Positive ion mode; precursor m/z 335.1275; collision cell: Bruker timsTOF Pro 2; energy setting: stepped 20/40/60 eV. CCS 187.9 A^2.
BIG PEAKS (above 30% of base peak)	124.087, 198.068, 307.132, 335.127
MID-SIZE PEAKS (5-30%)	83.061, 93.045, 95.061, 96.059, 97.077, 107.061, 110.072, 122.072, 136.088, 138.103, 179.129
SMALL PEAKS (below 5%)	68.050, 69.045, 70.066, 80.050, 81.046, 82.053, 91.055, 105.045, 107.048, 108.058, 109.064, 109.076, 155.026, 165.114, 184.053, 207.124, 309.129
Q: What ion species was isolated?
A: [M+H]+
Q: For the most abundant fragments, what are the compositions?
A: 307.132 C15H20ClN4O+; 198.068 C10H13ClNO+; 124.087 C6H10N3+
Q: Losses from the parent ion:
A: CO (carbon monoxide) to 307.132
Q: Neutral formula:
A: C16H19ClN4O2
Q: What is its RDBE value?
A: 9
Q: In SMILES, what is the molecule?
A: Cn1cc(N2CCN(CCOc3ccc(Cl)cc3)CC2=O)cn1
